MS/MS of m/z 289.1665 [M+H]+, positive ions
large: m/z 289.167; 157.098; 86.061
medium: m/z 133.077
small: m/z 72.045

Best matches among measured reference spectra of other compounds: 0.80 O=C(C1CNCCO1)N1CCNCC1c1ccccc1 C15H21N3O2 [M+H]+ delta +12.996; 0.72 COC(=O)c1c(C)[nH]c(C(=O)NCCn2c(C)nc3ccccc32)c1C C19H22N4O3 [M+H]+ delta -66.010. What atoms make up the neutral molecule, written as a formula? C15H20N4O2. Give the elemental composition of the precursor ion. C15H21N4O2+. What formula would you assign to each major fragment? 157.098 C7H13N2O2+, 133.077 C8H9N2+, 86.061 C4H8NO+, 72.045 C3H6NO+. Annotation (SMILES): Cc1nc2ccccc2n1CCNC(=O)C1CC(O)CN1. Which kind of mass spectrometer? Bruker timsTOF Pro 2. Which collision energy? 20 eV. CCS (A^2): 163.0.
